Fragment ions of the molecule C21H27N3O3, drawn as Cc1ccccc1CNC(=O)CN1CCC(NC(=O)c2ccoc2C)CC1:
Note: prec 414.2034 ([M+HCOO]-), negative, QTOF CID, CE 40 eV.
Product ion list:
{"peaks": [[81.036, 10, "C5H5O-"], [124.039, 51, "C6H6NO2-"], [136.077, 2, "C8H10NO-"], [164.060, 3, "C8H8N2O2-"], [207.118, 3], [244.154, 3], [264.136, 41, "C13H18N3O3-"], [265.145, 2], [286.155, 3, "C16H20N3O2-"], [303.193, 3], [340.203, 2, "C20H26N3O2-"], [368.199, 100, "C21H26N3O3-"]]}
Ion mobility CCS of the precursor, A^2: 205.5
